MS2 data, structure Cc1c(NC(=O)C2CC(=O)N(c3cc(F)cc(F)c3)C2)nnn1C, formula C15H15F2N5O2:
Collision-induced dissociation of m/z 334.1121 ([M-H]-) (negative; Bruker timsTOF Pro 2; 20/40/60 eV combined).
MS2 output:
s >30% at m/z 193.073.
m 5-30% at m/z 128.032; 137.072; 150.043; 165.067; 196.058; 276.078; 334.111.
w <5% at m/z 82.030; 108.046; 154.011; 194.042; 233.073.
